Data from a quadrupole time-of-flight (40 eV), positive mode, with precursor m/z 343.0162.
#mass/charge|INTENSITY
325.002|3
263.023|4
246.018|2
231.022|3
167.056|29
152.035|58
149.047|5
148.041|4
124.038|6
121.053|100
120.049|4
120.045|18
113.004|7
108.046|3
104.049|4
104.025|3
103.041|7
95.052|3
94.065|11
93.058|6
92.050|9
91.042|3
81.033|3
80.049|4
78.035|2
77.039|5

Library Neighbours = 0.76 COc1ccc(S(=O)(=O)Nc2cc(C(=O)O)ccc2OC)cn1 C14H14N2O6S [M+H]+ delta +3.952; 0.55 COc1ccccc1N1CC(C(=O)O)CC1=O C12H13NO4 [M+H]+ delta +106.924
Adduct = [M+H]+
Candidate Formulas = C20H7O4P (+2.1 ppm), C13H17Cl2FOS2 (+2.1 ppm), C13H11ClN2O5S (+3.5 ppm); 141 CHNOPSFCl formulas within 10 ppm
Formula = C13H11ClN2O5S
Precursor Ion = C13H12ClN2O5S+
Smiles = N(c1cc(C(=O)O)ccc1OC)S(=O)(=O)c1cncc(Cl)c1
